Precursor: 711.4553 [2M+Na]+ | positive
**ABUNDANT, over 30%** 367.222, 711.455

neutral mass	344.2325
formula	C18H28N6O
fragments	367.222 C18H28N6NaO+
instrument	Bruker timsTOF Pro 2
collision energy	20 eV
ccs	263.4
